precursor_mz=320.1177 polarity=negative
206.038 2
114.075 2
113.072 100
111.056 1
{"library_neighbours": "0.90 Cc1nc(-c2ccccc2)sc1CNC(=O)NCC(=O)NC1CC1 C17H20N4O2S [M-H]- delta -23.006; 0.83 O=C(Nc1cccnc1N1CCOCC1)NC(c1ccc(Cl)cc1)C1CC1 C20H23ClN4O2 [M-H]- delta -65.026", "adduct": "[M-H]-", "neutral_mass": "321.1244", "formula": "C16H20ClN3O2", "fragments": "113.072 C5H9N2O-", "name": "N-[(4-chlorophenyl)(cyclopropyl)methyl]-5-oxo-1,4-diazepane-1-carboxamide", "smiles": "O=C1CCN(C(=O)NC(c2ccc(Cl)cc2)C2CC2)CCN1", "instrument": "Bruker timsTOF Pro 2", "collision_energy": "40 eV", "ccs": "177.8"}
